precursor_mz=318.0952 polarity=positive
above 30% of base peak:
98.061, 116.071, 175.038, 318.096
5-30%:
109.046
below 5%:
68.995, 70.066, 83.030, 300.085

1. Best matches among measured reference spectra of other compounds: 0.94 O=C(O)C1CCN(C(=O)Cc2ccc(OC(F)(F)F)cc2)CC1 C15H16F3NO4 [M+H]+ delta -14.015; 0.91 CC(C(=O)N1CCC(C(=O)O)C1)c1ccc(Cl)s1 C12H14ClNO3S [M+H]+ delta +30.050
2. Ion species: [M+H]+
3. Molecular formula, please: C14H14F3NO4
4. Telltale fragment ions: 70.066 = pyrrolinium (proline/pyrrolidine immonium)
5. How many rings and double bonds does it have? 7
6. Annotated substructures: carboxylic acid; amide; benzene ring; pyrrolidine; trifluoromethyl
7. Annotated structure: O=C(O)C1CCN(C(=O)Cc2ccc(OC(F)(F)F)cc2)C1
8. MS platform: Bruker timsTOF Pro 2
9. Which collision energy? stepped 20/40/60 eV
10. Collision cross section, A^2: 169.4
